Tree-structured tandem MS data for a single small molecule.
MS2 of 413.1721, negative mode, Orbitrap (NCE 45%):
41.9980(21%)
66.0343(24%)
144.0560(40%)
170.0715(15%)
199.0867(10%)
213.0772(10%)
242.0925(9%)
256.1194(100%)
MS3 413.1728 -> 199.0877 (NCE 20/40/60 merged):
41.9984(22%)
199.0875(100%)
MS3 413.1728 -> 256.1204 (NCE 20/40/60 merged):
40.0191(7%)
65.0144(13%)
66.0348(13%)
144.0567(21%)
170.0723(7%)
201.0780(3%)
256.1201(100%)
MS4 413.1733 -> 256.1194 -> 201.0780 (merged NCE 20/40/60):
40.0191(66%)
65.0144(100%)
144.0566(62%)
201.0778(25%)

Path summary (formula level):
C23H21N6O2- -(C11H10N4O)-> C12H11N2O-
C23H21N6O2- -(C10H7NO)-> C13H14N5O- -(C3H5N)-> C10H9N4O-
{"adduct": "[M-H]-", "formula": "C23H22N6O2", "smiles": "O=C(Cc1c[nH]c2ccccc12)N1CCN(C(=O)c2cc(-c3ccncc3)n[nH]2)CC1", "name": "2-(1H-INDOL-3-YL)-1-{4-[5-(PYRIDIN-4-YL)-1H-PYRAZOLE-3-CARBONYL]PIPERAZIN-1-YL}ETHAN-1-ONE"}
